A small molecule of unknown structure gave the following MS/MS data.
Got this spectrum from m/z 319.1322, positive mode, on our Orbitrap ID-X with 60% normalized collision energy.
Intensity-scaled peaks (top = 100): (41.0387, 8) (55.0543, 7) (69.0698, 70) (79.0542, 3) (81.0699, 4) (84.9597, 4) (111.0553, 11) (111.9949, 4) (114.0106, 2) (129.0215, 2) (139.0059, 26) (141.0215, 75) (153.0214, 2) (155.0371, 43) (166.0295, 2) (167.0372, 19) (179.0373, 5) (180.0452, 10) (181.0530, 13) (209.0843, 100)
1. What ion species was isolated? [M+H]+
2. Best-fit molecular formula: C16H19ClN4O
3. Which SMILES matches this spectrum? c1cncc(Cl)c1N1CCC(COc2ccc(C)nn2)CC1
